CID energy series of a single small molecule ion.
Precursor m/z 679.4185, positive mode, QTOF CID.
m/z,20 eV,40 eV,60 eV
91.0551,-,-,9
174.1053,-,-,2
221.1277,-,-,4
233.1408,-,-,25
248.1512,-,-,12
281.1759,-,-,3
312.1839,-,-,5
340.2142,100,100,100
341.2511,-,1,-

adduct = [2M+H]+
fragments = 340.2142 C19H26N5O+; 248.1512 C12H18N5O+; 233.1408 C12H17N4O+
formula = C19H25N5O
smiles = CNC(=O)c1nc(C)c(C)c(N2CCC(NCc3ccccc3)C2)n1
